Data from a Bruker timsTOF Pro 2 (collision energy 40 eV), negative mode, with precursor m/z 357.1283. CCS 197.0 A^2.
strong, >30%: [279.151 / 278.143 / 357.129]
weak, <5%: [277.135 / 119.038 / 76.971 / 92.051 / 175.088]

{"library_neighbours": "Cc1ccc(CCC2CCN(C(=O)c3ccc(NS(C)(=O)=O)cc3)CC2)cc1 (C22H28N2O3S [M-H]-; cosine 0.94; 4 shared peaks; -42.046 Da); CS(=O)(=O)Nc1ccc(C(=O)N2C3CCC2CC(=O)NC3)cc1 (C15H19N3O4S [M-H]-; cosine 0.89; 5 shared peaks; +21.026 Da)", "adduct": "[M-H]-", "neutral_mass": "358.1351", "candidate_formulas": "C19H22N2O3S (+1.3 ppm), C19H22F4S (-6.3 ppm), C24H22OS (-9.9 ppm); 92 CHNOPSFCl formulas within 10 ppm", "formula": "C19H22N2O3S", "precursor_ion": "C19H21N2O3S-", "groups": "amide; aniline nitrogen; sulfonamide; benzene ring; pyrrolidine", "smiles": "CC1C(c2ccccc2)CCN1C(=O)c1ccc(NS(C)(=O)=O)cc1"}
